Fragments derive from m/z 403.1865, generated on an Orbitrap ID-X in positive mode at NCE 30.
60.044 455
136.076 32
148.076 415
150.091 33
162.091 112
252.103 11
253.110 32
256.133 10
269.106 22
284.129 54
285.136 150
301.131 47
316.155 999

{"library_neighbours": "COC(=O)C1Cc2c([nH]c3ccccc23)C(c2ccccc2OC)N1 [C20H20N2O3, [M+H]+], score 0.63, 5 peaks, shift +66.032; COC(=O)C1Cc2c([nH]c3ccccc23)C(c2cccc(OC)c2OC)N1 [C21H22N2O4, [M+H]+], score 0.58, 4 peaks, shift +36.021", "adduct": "[M+H]+", "formula": "C21H26N2O6", "fragments": "316.155 C18H22NO4+; 301.131 C17H19NO4+; 284.129 C17H18NO3+; 253.110 C16H15NO2+; 150.091 C9H12NO+; 148.076 C9H10NO+; 60.044 C2H6NO+", "neutral_losses": "C3H5NO2 (a serine residue) to 316.155", "rdbe": "10", "name": "Ombrabulin", "smiles": "COc1ccc(C=Cc2cc(OC)c(OC)c(OC)c2)cc1NC(=O)C(N)CO"}
